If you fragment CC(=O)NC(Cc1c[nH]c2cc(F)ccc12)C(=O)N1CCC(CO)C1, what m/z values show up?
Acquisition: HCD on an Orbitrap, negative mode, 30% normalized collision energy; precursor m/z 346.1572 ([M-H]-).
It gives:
>30%: 199.1090	98.0247	115.0512
5-30%: 100.0403	346.1573
